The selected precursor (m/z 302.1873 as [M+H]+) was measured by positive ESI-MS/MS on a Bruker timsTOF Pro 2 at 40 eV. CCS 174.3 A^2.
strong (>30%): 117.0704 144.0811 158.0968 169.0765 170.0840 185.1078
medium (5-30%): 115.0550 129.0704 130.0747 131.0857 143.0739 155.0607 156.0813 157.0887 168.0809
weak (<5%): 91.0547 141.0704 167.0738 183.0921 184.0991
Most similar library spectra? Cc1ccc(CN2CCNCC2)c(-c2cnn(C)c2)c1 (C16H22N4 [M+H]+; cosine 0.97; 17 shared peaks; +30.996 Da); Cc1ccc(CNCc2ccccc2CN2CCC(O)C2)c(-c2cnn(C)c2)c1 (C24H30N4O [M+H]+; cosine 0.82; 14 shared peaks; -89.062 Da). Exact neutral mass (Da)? 301.1790. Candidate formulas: C17H23N3O2 (+3.3 ppm), C14H27ClF3N (+5.4 ppm), C10H20FN9O (+8.4 ppm), C14H24F5N (-9.5 ppm); 16 CHNOPSFCl formulas within 10 ppm. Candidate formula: C17H23N3O2. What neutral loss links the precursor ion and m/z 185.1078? C5H11NO2. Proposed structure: c1c(-c2cc(C)ccc2CNCC2(O)CCOC2)cnn1C.
